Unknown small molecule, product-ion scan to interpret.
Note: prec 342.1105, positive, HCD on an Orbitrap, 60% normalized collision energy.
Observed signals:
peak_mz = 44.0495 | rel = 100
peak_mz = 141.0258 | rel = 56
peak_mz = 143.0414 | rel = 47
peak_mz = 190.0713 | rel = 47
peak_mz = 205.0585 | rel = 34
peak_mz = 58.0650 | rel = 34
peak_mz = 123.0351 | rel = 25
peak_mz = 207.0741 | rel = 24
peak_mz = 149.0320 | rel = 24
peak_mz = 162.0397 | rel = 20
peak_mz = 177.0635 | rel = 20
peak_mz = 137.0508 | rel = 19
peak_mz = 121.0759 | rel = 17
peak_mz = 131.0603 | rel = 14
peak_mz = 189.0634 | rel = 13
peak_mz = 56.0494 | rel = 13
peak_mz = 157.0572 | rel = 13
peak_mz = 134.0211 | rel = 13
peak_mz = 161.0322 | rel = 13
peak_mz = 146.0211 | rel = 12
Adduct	[M+H]+
Formula	C12H18F3N3O3S
Smiles	CCNc1ncc(S(=O)(=O)N(C)CCOC)cc1C(F)(F)F
